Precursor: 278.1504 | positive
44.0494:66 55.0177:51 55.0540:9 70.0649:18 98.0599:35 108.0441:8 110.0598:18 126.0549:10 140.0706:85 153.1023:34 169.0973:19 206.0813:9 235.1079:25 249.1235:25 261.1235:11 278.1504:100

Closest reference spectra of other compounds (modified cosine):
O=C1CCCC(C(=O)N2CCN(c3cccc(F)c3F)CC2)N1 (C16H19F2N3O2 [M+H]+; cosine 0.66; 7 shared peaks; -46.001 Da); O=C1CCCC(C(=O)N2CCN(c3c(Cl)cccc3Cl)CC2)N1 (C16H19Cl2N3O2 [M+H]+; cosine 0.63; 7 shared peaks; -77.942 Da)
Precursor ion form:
[M+H]+
What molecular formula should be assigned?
C14H19N3O3
Give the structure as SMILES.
NCCOc1ccc(NC(=O)C2CCC(=O)NC2)cc1
Which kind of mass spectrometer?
Orbitrap ID-X
CE:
merged NCE 20/30/60
